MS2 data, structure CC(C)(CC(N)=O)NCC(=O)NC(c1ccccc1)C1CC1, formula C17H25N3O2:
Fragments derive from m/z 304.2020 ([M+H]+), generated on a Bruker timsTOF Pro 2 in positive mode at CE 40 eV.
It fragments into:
W [≤ 5 %]: [103.0547 [C8H7+] 115.0550 [C9H7+]]
M [5–30 %]: [116.0624 [C9H8+] 129.0702 [C10H9+]]
S [> 30 %]: [91.0547 [C7H7+] 131.0861 [C10H11+]]
Ion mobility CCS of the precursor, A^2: 179.4
